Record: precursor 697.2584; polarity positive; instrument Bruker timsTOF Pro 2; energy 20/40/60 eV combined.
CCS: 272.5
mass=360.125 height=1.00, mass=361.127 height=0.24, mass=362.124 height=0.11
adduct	[2M+Na]+
formula	C17H23NO4S
fragments	360.125 C17H23NNaO4S+
